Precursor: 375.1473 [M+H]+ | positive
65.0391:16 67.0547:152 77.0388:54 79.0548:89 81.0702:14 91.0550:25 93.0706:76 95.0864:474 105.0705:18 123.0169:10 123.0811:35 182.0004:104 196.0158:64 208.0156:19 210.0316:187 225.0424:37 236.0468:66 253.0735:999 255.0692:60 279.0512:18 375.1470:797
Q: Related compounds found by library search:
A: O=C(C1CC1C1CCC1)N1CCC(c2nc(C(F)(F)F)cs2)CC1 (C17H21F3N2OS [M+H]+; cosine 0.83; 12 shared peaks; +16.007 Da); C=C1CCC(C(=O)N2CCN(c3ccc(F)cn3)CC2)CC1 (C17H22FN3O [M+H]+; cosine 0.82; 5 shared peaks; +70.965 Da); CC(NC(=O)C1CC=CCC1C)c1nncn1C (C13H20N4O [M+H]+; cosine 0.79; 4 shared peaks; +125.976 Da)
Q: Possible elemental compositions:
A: C11H16F6N8 (-0.5 ppm), C16H21F3N4OS (+3.2 ppm), C18H27FO3S2 (+3.9 ppm), C15H29ClF2N2S2 (-7.6 ppm), C17H24ClF5O (-9.5 ppm); 106 CHNOPSFCl formulas within 10 ppm
Q: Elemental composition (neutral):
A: C16H21F3N4OS
Q: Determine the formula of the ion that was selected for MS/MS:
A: C16H22F3N4OS+
Q: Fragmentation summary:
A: 253.0735 C8H12F3N4S+; 236.0468 C8H9F3N3S+; 210.0316 C6H7F3N3S+; 196.0158 C5H5F3N3S+; 182.0004 C4H3F3N3S+; 95.0864 C7H11+; 79.0548 C6H7+; 67.0547 C5H7+
Q: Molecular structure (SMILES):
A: C=CCC(CC=C)C(=O)N1CCCN(c2nnc(C(F)(F)F)s2)CC1
Q: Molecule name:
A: 2-(prop-2-en-1-yl)-1-{4-[5-(trifluoromethyl)-1,3,4-thiadiazol-2-yl]-1,4-diazepan-1-yl}pent-4-en-1-one
Q: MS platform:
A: Bruker timsTOF Pro 2
Q: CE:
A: stepped 20/40/60 eV
Q: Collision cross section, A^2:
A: 173.3
